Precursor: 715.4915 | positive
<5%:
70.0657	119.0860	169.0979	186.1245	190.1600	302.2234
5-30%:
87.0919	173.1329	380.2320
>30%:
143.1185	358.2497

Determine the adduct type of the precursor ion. [2M+H]+. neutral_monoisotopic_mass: 357.2416. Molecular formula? C21H31N3O2. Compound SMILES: CCC(=O)N1CCC(NC(=O)NCC2(c3ccc(C)c(C)c3)CCC2)C1. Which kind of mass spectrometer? Bruker timsTOF Pro 2. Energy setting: 20/40/60 eV combined. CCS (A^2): 268.9.
